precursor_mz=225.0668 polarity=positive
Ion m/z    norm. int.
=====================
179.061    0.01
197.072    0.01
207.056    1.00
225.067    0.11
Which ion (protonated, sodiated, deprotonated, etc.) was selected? [M+H]+. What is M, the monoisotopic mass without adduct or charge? 224.0597. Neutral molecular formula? C10H9FN2O3. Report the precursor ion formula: C10H10FN2O3+. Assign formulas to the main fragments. 207.056 C10H8FN2O2+. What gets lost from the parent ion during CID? H2O (water) to 207.056. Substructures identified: carboxylic acid; urea; benzene ring; aryl fluoride. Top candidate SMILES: O=C(O)c1cc(N2CCNC2=O)ccc1F. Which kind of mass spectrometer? Orbitrap ID-X. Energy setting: 20% (normalized).
